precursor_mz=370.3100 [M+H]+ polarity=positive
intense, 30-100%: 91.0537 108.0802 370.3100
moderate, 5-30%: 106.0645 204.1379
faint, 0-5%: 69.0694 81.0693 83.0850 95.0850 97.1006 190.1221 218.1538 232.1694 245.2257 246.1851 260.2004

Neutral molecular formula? C25H39NO
Write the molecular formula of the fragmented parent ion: C25H40NO+
Main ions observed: 108.0802 C7H10N+, 106.0645 C7H8N+, 91.0537 C7H7+
Which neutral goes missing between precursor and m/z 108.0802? C18H30O
Which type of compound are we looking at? Fatty Acyls
Natural-product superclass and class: Fatty acids > Fatty amides
Key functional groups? amide, benzene ring, long alkyl chain
Tentative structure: CCCCCC=CCC=CCCCCCCCC(=O)NCc1ccccc1
Annotated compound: N-Benzyl Linoleamide
Genus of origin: Lepidium
MS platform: Orbitrap ID-X
Which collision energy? 20% (normalized)
